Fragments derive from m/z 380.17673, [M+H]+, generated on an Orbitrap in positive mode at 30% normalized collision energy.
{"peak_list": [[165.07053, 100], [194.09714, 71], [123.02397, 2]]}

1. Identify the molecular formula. C22H22FN3O2
2. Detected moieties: ketone; tertiary amine; benzene ring; imidazole; aryl fluoride
3. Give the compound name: droperidol
4. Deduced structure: C1=C(n2c(=O)[nH]c3ccccc32)CCN(CCCC(=O)c2ccc(F)cc2)C1
